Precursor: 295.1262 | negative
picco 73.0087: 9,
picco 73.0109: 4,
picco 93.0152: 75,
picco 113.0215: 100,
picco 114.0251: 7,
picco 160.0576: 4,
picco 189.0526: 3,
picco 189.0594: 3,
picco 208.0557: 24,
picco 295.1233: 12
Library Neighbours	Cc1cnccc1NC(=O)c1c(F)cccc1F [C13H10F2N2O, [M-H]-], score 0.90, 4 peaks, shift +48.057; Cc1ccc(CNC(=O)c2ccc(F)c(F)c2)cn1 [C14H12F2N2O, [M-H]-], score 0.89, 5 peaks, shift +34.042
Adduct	[M-H]-
Neutral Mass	296.1336
Formula	C15H18F2N2O2
Fragments	113.0215 C6H3F2-, 73.0087 C6H-
Smiles	C1CN(C(=O)NC(c2cc(F)ccc2F)C2CC2)CCO1
Instrument	Bruker timsTOF Pro 2
Collision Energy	stepped 20/40/60 eV
Ccs	168.3
